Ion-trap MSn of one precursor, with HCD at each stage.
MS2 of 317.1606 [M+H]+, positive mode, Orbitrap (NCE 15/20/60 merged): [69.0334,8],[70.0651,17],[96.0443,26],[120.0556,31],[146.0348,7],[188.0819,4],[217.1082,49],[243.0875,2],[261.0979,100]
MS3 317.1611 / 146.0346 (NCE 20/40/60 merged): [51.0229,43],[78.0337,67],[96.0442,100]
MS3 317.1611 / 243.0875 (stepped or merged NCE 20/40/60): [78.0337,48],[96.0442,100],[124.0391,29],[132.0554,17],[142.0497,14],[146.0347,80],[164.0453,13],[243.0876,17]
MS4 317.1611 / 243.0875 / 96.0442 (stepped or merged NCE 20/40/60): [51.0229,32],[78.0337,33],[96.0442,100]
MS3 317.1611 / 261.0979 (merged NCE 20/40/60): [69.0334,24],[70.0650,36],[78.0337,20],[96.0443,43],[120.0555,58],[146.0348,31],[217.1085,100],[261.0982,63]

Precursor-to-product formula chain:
C16H21N4O3+, minus C9H17NO2 gives C7H4N3O+
C16H21N4O3+, minus C4H10O gives C12H11N4O2+, minus C7H5N3O gives C5H6NO+
C16H21N4O3+, minus C4H8 gives C12H13N4O3+
Question: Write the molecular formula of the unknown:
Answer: C16H20N4O3
Question: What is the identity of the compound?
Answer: tert-butyl 3-[3-(pyridin-2-yl)-1,2,4-oxadiazol-5-yl]pyrrolidine-1-carboxylate
Question: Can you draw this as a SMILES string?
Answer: CC(C)(C)OC(=O)N1CCC(c2nc(-c3ccccn3)no2)C1
